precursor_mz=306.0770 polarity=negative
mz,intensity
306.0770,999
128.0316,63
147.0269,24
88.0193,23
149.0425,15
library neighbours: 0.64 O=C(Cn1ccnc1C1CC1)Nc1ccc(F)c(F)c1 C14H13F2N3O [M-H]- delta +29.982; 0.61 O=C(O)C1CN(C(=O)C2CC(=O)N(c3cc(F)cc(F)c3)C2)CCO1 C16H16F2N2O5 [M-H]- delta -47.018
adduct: [M-H]-
formula: C16H15F2NOS
fragments: 128.0316 C6H4F2N-
rdbe: 9
groups: amide; benzene ring; thiophene; aryl fluoride
smiles: O=C(Nc1ccc(F)c(F)c1)C1(c2cccs2)CCCC1
instrument: Orbitrap ID-X, MSn scans merged into one pseudo-MS2
collision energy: NCE 20/40/45/60 merged
